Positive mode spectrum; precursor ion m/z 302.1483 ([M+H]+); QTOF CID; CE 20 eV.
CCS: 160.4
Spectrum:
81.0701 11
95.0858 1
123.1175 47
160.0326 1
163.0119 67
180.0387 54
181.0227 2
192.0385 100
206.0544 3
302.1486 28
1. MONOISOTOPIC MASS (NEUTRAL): 301.1402
2. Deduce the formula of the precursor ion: C14H19F3N3O+
3. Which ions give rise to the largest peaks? 192.0385 C6H5F3N3O+; 180.0387 C5H5F3N3O+; 163.0119 C5H2F3N2O+
4. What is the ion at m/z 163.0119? C5H2F3N2O+
5. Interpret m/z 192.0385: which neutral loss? C8H14
6. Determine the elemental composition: C14H18F3N3O
7. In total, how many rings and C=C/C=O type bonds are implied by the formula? 6
8. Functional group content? amide; imidazole; trifluoromethyl
9. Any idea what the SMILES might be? CC(C)C1N(C(=O)c2nc[nH]c2C(F)(F)F)CC12CCC2
